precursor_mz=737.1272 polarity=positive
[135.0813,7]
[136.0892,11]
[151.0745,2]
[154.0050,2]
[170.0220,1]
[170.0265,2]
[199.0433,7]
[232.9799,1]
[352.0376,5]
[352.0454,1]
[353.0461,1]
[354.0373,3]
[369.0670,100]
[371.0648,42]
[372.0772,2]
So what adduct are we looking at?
[2M+H]+
What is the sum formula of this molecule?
C16H17ClN2O4S
Which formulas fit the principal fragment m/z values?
369.0670 C16H18ClN2O4S+; 199.0433 C9H11O3S+; 135.0813 C9H11O+
Sum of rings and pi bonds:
9
Identify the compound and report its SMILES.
COc1cc(C)c(S(=O)(=O)Nc2ccc(C(N)=O)c(Cl)c2)cc1C
Chemical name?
2-chloro-4-(4-methoxy-2,5-dimethylbenzenesulfonamido)benzamide
MS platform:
Bruker timsTOF Pro 2
Energy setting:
stepped 20/40/60 eV
Collision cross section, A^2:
263.5
